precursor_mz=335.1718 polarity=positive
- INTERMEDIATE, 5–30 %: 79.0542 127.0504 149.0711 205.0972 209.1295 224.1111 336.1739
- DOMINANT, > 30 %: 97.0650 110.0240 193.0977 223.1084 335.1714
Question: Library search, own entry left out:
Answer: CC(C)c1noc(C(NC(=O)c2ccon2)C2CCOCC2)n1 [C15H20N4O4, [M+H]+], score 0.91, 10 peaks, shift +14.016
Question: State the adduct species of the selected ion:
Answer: [M+H]+
Question: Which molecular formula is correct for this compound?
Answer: C16H22N4O4
Question: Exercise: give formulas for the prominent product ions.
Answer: 223.1084 C11H15N2O3+; 193.0977 C10H13N2O2+; 127.0504 C5H7N2O2+; 110.0240 C5H4NO2+; 97.0650 C6H9O+
Question: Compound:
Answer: 5-methyl-N-[(oxan-4-yl)[3-(propan-2-yl)-1,2,4-oxadiazol-5-yl]methyl]-1,2-oxazole-3-carboxamide
Question: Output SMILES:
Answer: Cc1cc(C(=O)NC(c2nc(C(C)C)no2)C2CCOCC2)no1
Question: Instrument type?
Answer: Bruker timsTOF Pro 2
Question: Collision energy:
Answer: stepped 20/40/60 eV
Question: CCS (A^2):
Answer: 180.8
